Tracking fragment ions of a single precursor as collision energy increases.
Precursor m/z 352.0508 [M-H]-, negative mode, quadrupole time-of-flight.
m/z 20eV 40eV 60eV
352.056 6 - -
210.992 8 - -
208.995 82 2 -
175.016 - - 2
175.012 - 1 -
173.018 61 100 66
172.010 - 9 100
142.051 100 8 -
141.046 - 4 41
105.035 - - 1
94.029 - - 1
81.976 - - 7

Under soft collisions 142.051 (C6H8NO3-) leads; under hard collisions 172.010 (C9H4N2S-) leads.
fragments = 208.995 C9H6ClN2S-, 173.018 C9H5N2S-, 172.010 C9H4N2S-, 142.051 C6H8NO3-
formula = C15H16ClN3O3S
name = 1-[2-(5-chlorothiophen-2-yl)pyridin-3-yl]-3-[3-(hydroxymethyl)oxolan-3-yl]urea
smiles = O=C(Nc1cccnc1-c1ccc(Cl)s1)NC1(CO)CCOC1
